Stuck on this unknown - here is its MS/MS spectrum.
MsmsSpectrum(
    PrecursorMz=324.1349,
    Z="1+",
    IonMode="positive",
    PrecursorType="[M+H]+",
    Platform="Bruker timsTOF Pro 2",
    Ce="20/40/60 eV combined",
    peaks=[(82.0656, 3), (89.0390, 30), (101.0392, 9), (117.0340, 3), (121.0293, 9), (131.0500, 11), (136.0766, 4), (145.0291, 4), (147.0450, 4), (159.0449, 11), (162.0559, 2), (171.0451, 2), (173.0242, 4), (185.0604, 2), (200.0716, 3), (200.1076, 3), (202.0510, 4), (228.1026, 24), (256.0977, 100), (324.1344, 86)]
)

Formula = C18H17N3O3
Smiles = O=C(c1cc(=O)c2ccccc2o1)N1CCCC(n2cccn2)C1
